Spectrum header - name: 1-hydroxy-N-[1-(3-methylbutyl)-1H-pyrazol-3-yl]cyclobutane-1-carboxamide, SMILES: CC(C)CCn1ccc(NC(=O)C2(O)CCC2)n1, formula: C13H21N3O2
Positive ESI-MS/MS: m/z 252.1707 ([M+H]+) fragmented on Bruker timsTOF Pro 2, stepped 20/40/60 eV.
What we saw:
Major: [154.1346 [C8H16N3+] 206.1659 [C12H20N3+] 234.1607 [C13H20N3O+] 252.1713 [C13H22N3O2+]]
Moderate: [84.0557 [C3H6N3+] 94.0402 [C4H4N3+] 96.0558 [C4H6N3+] 110.0352 [C4H4N3O+] 136.0875 [C7H10N3+] 164.0827 [C8H10N3O+] 164.1190 [C9H14N3+] 224.1396 [C11H18N3O2+]]
